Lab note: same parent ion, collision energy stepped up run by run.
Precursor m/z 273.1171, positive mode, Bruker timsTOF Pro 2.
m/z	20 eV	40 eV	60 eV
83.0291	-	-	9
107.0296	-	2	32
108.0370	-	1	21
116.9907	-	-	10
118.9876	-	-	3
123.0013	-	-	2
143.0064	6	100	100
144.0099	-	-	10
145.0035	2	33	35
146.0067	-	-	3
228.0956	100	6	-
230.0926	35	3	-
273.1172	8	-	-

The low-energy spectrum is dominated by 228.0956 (C12H16ClFN+), the high-energy spectrum by 143.0064 (C7H5ClF+).
Q: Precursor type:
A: [M+H]+
Q: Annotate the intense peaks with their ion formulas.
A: 228.0956 C12H16ClFN+; 143.0064 C7H5ClF+; 108.0370 C7H5F+; 107.0296 C7H4F+
Q: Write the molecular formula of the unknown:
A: C13H18ClFN2O
Q: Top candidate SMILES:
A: CC(C)(C)C(NCc1cc(Cl)ccc1F)C(N)=O
